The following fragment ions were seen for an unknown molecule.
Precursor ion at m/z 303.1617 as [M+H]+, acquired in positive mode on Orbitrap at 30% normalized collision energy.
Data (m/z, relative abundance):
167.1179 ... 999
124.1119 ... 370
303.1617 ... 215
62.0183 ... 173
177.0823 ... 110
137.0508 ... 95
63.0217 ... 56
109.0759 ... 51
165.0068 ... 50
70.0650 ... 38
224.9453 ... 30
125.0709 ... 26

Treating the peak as [M+H]+ leaves a neutral of 303.1617 - 1.0073 = 302.1544 Da.
Candidates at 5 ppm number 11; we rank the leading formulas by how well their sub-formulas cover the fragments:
C16H19FN4O +0.4 ppm, 85%
C13H20F2N4O2 -3.3 ppm, 79%
C8H23FN6O3S +2.6 ppm, 66%
Note: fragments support C16H19FN4O best. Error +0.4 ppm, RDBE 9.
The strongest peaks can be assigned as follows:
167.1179 C9H15N2O+, loss of C7H5FN2
137.0508 C7H6FN2+, loss of C9H14N2O
124.1119 C8H14N+, loss of C8H6FN3O
109.0759 C6H9N2+, loss of C10H11FN2O
70.0650 C4H8N+, loss of C12H12FN3O; pyrrolinium (proline/pyrrolidine immonium)
Observed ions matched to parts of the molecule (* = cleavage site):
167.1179 *C(=O)NC1CN(C2CC2)CC1C
137.0508 *c1ncc2c(F)cccn12
124.1119 *C1CN(C2CC2)CC1C
The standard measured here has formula C16H19FN4O and structure CC1CN(C2CC2)CC1NC(=O)c1ncc2c(F)cccn12.
